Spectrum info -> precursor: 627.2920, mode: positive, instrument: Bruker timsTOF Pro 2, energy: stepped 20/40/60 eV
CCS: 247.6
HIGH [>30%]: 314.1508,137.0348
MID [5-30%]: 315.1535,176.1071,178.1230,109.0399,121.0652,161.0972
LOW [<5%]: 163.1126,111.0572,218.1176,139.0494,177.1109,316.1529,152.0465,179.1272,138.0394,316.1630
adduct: [2M+H]+
formula: C17H19N3O3
smiles: COc1ccc(C2CCCN2C(=O)Cn2cccnc2=O)cc1
name: 1-{2-[2-(4-methoxyphenyl)pyrrolidin-1-yl]-2-oxoethyl}-1,2-dihydropyrimidin-2-one
